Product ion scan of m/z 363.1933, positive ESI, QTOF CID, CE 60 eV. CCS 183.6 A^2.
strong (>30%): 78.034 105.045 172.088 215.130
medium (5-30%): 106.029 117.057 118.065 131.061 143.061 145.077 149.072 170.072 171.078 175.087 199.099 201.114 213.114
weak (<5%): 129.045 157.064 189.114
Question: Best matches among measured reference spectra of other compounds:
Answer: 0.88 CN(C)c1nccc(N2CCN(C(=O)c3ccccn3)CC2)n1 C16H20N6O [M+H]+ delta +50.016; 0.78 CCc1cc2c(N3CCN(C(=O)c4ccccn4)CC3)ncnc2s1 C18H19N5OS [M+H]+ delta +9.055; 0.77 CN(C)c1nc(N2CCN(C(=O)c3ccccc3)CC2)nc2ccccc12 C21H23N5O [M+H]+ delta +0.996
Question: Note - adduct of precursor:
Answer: [M+H]+
Question: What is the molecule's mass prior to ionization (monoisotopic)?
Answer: 362.1855
Question: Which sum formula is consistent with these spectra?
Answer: C20H22N6O
Question: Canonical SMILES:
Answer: c1cccc(C(=O)N2CCN(c3nc(N(C)C)c4ccccc4n3)CC2)n1
